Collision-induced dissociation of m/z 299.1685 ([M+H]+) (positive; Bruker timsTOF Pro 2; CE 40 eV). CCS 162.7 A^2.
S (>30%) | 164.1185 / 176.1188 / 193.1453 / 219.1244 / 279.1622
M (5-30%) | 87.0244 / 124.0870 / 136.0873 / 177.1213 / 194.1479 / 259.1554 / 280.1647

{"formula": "C14H20F2N4O", "groups": "amide, piperidine", "name": "3,3-difluoro-1-(3-{5H,6H,7H-pyrrolo[2,1-c][1,2,4]triazol-3-yl}piperidin-1-yl)butan-1-one", "smiles": "CC(F)(F)CC(=O)N1CCCC(c2nnc3n2CCC3)C1"}
